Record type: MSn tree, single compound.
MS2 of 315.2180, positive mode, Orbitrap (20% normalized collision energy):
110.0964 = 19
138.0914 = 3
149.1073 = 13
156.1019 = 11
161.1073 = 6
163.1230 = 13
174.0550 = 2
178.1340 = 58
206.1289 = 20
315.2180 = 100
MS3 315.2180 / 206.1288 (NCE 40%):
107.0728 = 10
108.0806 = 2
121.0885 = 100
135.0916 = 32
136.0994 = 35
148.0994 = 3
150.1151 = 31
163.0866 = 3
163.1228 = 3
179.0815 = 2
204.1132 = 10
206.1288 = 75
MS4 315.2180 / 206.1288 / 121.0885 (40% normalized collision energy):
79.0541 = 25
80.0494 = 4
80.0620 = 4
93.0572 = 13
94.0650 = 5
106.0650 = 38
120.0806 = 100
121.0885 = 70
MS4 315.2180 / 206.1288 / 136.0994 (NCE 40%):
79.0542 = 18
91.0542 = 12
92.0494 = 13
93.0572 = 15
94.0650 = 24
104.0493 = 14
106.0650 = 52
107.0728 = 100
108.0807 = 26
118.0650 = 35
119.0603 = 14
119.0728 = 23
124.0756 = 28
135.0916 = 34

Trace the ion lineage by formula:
C18H27N4O+, minus C7H11N gives C11H16N3O+, minus C3H5N2O gives C8H11N+
C18H27N4O+, minus C7H11N gives C11H16N3O+, minus C3H4NO gives C8H12N2+
Precursor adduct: [M+H]+
Proposed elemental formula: C18H26N4O
Q: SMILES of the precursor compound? CN(C)c1nccc2c1CN(C(=O)C13CCCC1NCC3)CC2
